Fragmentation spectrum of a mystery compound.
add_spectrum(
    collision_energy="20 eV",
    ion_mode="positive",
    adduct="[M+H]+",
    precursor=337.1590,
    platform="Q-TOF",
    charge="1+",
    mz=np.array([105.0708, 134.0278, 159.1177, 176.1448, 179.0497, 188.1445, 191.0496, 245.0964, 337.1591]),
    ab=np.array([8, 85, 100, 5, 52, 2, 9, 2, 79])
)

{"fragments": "176.1448 C12H18N+, 159.1177 C12H15+, 134.0278 C4H8NO2S+, 105.0708 C8H9+", "formula": "C17H24N2O3S", "smiles": "O=S1(=O)CCCN1CC(=O)N1CCCCC1c1ccc(C)cc1"}
